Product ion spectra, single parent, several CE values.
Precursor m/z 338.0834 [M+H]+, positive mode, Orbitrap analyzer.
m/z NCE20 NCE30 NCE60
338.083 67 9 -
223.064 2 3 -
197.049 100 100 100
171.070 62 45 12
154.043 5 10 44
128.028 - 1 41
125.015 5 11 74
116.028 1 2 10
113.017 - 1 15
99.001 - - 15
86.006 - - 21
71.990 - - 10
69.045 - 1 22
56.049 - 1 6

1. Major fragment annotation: 197.049 C7H9N4OS+, 171.070 C6H11N4S+, 154.043 C6H8N3S+, 128.028 C4H6N3S+, 125.015 C7H6Cl+, 113.017 C4H5N2S+, 99.001 C3H3N2S+, 69.045 C3H5N2+
2. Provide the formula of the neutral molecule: C14H16ClN5OS
3. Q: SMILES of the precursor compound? Cc1nnc(N2CC(NC(=O)NCc3ccc(Cl)cc3)C2)s1
